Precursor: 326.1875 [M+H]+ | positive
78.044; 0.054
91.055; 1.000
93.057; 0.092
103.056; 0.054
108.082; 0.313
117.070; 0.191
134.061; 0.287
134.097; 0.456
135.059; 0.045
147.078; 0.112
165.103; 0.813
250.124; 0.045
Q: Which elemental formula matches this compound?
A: C19H23N3O2
Q: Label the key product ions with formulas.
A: 165.103 C9H13N2O+; 134.097 C9H12N+; 91.055 C7H7+
Q: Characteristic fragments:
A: 91.055 = benzyl/tropylium
Q: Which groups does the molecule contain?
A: amide, primary amine, benzene ring
Q: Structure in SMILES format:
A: CNC(=O)c1ccc(NC(=O)C(N)CCc2ccccc2)c(C)c1
Q: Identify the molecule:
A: 4-[(2R)-2-amino-4-phenylbutanamido]-N,3-dimethylbenzamide
Q: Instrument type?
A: Bruker timsTOF Pro 2
Q: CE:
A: stepped 20/40/60 eV
Q: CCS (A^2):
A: 185.6
